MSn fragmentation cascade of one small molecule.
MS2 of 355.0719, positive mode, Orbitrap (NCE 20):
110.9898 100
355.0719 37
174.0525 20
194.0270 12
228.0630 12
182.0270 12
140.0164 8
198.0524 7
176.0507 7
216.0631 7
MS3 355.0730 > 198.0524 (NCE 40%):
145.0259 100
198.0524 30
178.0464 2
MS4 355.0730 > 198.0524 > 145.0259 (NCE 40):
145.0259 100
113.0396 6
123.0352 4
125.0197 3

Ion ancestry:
C16H14F3N2O2S+ -(C6H7NO2S)-> C10H7F3N+ -(C3H3N)-> C7H4F3+
{"adduct": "[M+H]+", "formula": "C16H13F3N2O2S", "smiles": "O=C(Nc1ccccc1C(F)(F)F)C1CN(C(=O)c2cccs2)C1"}
